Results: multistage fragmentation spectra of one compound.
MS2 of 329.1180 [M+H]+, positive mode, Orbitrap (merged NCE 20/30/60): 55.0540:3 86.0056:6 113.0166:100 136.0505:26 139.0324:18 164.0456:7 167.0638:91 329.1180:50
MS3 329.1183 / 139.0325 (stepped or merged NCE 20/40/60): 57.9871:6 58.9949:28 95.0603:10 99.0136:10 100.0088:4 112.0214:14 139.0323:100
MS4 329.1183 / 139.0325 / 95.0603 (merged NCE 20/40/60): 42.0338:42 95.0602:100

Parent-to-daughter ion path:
C15H17N6OS+, minus C9H10N4O gives C6H7N2S+, minus CS gives C5H7N2+
{"formula": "C15H16N6OS", "smiles": "O=C(NC1CCN(c2nccs2)CC1)c1ccc2[nH]cnc2n1"}
